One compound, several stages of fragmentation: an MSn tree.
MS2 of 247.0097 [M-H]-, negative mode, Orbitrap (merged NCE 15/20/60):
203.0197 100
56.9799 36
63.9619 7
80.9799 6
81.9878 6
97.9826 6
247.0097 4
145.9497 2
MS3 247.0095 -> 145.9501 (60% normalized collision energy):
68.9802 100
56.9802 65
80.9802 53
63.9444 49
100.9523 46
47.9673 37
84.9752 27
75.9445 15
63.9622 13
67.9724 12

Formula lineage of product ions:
C9H11O4S2- -(C5H9O2)-> C4H2O2S2-
Question: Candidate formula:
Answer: C9H12O4S2
Question: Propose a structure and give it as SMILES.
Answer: CC(C)(C)S(=O)(=O)c1ccc(C(=O)O)s1
Question: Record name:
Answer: 5-(2-Methyl-propane-2-sulfonyl)-thiophene-2-carboxylic acid
